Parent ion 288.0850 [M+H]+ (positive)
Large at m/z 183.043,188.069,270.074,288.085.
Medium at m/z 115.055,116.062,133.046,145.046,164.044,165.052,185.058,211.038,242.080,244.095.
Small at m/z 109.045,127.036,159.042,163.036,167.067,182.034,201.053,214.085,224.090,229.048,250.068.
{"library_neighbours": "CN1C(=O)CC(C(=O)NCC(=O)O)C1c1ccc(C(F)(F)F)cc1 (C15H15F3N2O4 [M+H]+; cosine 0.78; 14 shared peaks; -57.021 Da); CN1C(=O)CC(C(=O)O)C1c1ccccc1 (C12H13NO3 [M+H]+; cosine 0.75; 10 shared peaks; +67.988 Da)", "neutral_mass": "287.0769", "formula": "C13H12F3NO3", "fragments": "270.074 C13H11F3NO2+; 188.069 C11H10NO2+; 183.043 C10H6F3+", "neutral_losses": "H2O (water) to 270.074", "rdbe": "7", "smiles": "CN1C(=O)CC(C(=O)O)C1c1ccc(C(F)(F)F)cc1", "instrument": "Bruker timsTOF Pro 2", "collision_energy": "20/40/60 eV combined"}
